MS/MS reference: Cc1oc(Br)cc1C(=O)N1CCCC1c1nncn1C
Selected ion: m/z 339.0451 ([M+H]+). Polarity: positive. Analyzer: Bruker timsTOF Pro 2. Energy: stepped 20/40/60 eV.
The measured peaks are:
strong (>30%): 186.9396
medium (5-30%): 116.9339 255.9972 269.9880 339.0458
weak (<5%): 84.0565 130.9496 158.9444
